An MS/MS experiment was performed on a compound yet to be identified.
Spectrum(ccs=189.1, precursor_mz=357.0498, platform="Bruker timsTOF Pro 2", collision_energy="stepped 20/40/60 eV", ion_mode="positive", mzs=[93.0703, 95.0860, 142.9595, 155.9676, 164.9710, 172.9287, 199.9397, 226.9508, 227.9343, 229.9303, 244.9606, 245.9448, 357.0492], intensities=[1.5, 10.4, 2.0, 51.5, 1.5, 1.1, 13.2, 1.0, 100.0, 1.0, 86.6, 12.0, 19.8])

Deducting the [M+H]+ adduct from the precursor gives 357.0498 - 1.0073 = 356.0425 Da.
163 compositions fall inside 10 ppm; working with C15H17ClN2O2S2 (+1.5 ppm; RDBE 8).
Interpreting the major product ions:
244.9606 C8H6ClN2OS2+, loss of C7H12O
227.9343 C8H3ClNOS2+, loss of C7H15NO
199.9397 C7H3ClNS2+, loss of C8H15NO2
95.0860 C7H11+, loss of C8H7ClN2O2S2
Record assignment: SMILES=OCC1CCC(NC(=O)c2csc(-c3ccc(Cl)s3)n2)CC1; formula=C15H17ClN2O2S2
